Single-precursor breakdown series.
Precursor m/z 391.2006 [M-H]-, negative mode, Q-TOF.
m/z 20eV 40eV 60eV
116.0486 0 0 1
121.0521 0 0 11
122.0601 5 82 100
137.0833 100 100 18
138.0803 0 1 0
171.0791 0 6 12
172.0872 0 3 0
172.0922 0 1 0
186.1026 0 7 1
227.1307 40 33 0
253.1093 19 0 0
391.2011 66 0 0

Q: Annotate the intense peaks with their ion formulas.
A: 253.1093 C14H13N4O-; 227.1307 C13H15N4-; 137.0833 C6H9N4-; 121.0521 C5H5N4-
Q: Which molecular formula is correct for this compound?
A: C20H24N8O
Q: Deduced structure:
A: CN(C)c1ncc(NC(=O)NC2CCc3nnc(Cc4ccccc4)n3C2)cn1
